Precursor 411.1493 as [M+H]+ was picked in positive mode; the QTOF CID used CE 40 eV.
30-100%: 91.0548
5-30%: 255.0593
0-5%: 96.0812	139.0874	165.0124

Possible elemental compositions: C21H22N4O3S (+1.9 ppm), C14H24F5N2O4P (+6.4 ppm), C20H27Cl2F3O (+7.1 ppm); 180 CHNOPSFCl formulas within 10 ppm. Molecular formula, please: C21H22N4O3S. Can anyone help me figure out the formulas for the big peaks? 255.0593 C14H11N2OS+; 165.0124 C7H5N2OS+; 91.0548 C7H7+. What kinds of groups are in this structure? amide; carbamate; benzene ring; piperidine; thiophene; pyrazole. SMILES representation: Cc1nn(Cc2ccccc2)c2sc(C(=O)N3CCC4COC(=O)NC4C3)cc12.
